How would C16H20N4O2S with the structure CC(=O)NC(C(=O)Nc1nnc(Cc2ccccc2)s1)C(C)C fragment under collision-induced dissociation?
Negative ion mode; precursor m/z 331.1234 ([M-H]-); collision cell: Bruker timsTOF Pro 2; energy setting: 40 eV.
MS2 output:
m/z|Relative|annotation
140.0815|1.00|
190.0443|0.32|C9H8N3S-
182.0935|0.16|
155.0932|0.12|
72.9864|0.11|
148.0222|0.08|
97.0277|0.07|
172.0547|0.05|
Collision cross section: 188.0
